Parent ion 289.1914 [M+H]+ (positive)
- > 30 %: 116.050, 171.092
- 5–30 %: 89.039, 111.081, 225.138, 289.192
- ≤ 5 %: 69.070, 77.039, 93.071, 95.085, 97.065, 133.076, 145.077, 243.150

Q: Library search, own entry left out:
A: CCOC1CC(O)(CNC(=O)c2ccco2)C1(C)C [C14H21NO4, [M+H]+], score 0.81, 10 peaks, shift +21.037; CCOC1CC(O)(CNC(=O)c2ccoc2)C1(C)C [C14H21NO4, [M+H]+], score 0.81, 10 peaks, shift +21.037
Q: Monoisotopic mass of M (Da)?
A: 288.1838
Q: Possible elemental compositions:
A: C10H24N8S (-1.2 ppm), C17H24N2O2 (+1.2 ppm), C16H29ClO2 (-5.2 ppm); 10 CHNOPSFCl formulas within 10 ppm
Q: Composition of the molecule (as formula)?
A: C17H24N2O2
Q: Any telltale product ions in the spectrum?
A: 77.039 = phenyl
Q: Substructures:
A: alcohol, secondary amine, nitrile, benzene ring
Q: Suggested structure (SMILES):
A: CCOC1CC(O)(CNCc2ccc(C#N)cc2)C1(C)C
Q: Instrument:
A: Bruker timsTOF Pro 2
Q: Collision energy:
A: 20/40/60 eV combined
Q: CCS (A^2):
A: 179.5
